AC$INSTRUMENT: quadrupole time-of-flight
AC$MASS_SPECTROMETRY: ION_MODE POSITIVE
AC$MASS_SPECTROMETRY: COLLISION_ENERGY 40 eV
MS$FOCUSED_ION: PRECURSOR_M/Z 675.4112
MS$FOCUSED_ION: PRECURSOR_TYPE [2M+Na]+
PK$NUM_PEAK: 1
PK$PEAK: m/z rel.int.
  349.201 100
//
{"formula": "C19H26N4O", "precursor_ion": "C38H52N8NaO2+"}
